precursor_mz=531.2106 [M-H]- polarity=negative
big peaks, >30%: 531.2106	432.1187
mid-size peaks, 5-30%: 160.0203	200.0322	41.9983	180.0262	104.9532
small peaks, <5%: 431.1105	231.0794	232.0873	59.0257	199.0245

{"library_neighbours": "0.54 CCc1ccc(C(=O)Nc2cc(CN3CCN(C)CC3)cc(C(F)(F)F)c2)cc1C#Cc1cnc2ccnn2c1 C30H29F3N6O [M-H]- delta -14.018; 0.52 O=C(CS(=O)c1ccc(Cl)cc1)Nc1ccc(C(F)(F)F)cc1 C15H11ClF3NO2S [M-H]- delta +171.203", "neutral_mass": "532.2198", "formula": "C29H27F3N6O", "fragments": "232.0873 C15H10N3-; 180.0262 C9H4F2NO-; 41.9983 CNO-", "class": "Anilides", "smiles": "c1(CN2CCN(C)CC2)ccc(NC(=O)c2ccc(C)c(C#Cc3cnc4ccnn4c3)c2)cc1C(F)(F)F", "instrument": "Orbitrap ID-X, MSn scans merged into one pseudo-MS2", "collision_energy": "merged NCE 20/40/60"}
